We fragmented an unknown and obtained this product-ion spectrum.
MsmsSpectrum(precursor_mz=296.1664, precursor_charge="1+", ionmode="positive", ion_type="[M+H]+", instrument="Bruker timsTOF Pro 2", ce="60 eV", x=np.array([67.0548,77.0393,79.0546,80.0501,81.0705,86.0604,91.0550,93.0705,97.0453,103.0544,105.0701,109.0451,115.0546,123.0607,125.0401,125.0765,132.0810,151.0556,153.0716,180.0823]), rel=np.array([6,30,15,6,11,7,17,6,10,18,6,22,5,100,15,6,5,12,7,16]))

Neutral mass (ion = [M+H]+): 296.1664 - 1.0073 = 295.1591 Da.
Neutral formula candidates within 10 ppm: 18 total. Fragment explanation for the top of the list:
C16H22FNO3 +2.5 ppm, 100%
C12H21N7S +4.1 ppm, 41%
C14H19F2N5 -5.9 ppm, 84%
C19H21NO2 +6.4 ppm, 57%
C11H25N3O4S +8.6 ppm, 61%
The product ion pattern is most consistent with C16H22FNO3 (mass error +2.5 ppm, RDBE 6).
Fragment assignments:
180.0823 C10H11FNO+, loss of C6H12O2
151.0556 C9H8FO+, loss of C7H15NO2
125.0401 C7H6FO+, loss of C9H17NO2
123.0607 C8H8F+, loss of C8H15NO3
109.0451 C7H6F+, loss of C9H17NO3; fluorobenzyl
103.0544 C8H7+, loss of C8H16FNO3
97.0453 C6H6F+, loss of C10H17NO3
81.0705 C6H9+, loss of C10H14FNO3
79.0546 C6H7+, loss of C10H16FNO3
Name: 1-[2-(6-fluoro-2,3,4,5-tetrahydro-1,4-benzoxazepin-4-yl)-1-hydroxyethyl]cyclopentan-1-ol; Formula: C16H22FNO3; SMILES: C1COc2cccc(F)c2CN1CC(O)C1(O)CCCC1
